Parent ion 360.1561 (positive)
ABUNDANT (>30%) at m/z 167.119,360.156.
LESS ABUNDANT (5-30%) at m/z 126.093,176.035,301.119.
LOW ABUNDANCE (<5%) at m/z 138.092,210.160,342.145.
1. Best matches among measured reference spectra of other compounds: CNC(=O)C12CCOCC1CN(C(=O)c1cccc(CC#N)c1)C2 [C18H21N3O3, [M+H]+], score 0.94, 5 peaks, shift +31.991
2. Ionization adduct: [M+H]+
3. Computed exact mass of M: 359.1481
4. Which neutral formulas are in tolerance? C18H21N3O5 (+2.0 ppm), C10H25N5O7S (+3.8 ppm), C19H22FN3OS (+5.7 ppm); 68 CHNOPSFCl formulas within 10 ppm
5. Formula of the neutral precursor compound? C18H21N3O5
6. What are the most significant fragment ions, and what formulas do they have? 301.119 C16H17N2O4+; 176.035 C9H6NO3+; 167.119 C9H15N2O+; 126.093 C7H12NO+
7. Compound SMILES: CNC(=O)C12CCOCC1CN(C(=O)c1cccc3c1oc(=O)n3C)C2
8. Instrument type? Bruker timsTOF Pro 2
9. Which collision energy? 20 eV
10. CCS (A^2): 183.7
